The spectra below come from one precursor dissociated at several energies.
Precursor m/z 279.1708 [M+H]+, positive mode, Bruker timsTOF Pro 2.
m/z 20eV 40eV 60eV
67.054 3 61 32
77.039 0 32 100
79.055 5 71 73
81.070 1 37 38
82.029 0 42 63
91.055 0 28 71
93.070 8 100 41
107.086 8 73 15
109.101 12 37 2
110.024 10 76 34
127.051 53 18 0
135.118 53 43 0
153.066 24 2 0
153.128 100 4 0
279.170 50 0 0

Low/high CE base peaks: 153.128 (C10H17O+) / 77.039 (C6H5+).
Formula: C15H22N2O3
Smiles: O=C(Cc1ccon1)NC1CCOC2(CCCCC2)C1
Name: N-{1-oxaspiro[5.5]undecan-4-yl}-2-(1,2-oxazol-3-yl)acetamide
